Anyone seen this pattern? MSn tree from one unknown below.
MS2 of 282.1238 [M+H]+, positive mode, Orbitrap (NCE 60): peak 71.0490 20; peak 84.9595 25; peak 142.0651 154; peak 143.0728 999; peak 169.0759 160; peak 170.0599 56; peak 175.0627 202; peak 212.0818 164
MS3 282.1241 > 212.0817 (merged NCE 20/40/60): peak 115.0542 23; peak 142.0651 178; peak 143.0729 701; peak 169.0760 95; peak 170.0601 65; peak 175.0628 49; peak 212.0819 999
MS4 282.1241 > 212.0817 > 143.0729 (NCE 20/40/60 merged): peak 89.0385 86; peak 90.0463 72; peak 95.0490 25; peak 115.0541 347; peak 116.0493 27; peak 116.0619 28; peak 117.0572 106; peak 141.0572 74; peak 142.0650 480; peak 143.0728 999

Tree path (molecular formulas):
C16H16N3O2+ -(C4H6O)-> C12H10N3O+ -(C2HN2O)-> C10H9N+
Question: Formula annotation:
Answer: C16H15N3O2
Question: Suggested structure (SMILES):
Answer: Cc1ccnc2ccc(-c3nc(C4CCCO4)no3)cc12
